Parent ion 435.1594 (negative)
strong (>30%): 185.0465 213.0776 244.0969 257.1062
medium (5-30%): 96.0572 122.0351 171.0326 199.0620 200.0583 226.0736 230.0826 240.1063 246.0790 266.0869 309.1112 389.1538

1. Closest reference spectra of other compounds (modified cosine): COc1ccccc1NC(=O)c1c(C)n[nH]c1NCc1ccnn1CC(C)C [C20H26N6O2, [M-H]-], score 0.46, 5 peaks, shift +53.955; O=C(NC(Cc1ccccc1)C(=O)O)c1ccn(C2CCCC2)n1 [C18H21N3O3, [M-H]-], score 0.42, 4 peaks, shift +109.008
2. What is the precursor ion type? [M+HCOO]-
3. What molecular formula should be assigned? C18H20F2N6O2
4. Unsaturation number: 11
5. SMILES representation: COc1ccccc1NC(=O)c1c(C)n[nH]c1NCc1cnn(CC(F)F)c1
6. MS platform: Bruker timsTOF Pro 2
7. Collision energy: 40 eV
8. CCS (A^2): 269.2
